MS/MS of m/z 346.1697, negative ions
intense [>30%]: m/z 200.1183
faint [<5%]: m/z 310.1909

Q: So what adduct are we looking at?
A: [M+Cl]-
Q: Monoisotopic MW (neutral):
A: 311.1998
Q: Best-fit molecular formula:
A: C19H25N3O
Q: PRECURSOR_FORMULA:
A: C19H25ClN3O-
Q: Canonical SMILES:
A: O=C(C1CCCCC1)N1CCCC(c2nc3ccccc3[nH]2)C1
Q: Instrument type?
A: Orbitrap ID-X
Q: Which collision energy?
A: NCE 60
